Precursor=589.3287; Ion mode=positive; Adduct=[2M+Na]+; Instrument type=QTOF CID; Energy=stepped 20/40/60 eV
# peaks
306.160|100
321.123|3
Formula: C17H21N3O
Precursor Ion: C34H42N6NaO2+
